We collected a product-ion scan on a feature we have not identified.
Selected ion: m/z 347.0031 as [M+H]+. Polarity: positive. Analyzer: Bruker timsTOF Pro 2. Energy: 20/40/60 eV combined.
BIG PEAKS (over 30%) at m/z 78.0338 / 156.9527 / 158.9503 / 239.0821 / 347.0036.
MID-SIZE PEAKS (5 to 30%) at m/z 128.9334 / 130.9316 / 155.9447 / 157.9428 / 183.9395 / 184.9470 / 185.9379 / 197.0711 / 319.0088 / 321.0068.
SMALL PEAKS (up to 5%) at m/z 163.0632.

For [M+H]+ the neutral molecule weighs 347.0031 - 1.0073 = 345.9958.
Elemental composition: C15H11BrN2O3, +1.5 ppm, RDBE 11.
Breaking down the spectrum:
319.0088 C14H12BrN2O2+, loss of carbon monoxide (CO)
239.0821 C14H11N2O2+, loss of CHBrO
197.0711 C12H9N2O+, loss of C3H3BrO2
184.9470 C6H4BrNO+, loss of C9H8NO2
183.9395 C6H3BrNO+, loss of C9H9NO2
156.9527 C5H4BrN+, loss of C10H8NO3
155.9447 C5H3BrN+, loss of C10H9NO3
78.0338 C5H4N+, loss of C10H8BrNO3
Annotated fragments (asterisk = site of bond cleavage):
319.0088 *CCc1ccc(OC(=O)c2ccncc2Br)cc1N*
184.9470 *C(=O)c1ccncc1Br
183.9395 *C(=O)c1ccncc1Br
156.9527 *c1ccncc1Br
Assigned: 2-oxo-1,2,3,4-tetrahydroquinolin-7-yl 3-bromopyridine-4-carboxylate / C15H11BrN2O3 / c1cc(OC(=O)c2ccncc2Br)cc2c1CCC(=O)N2
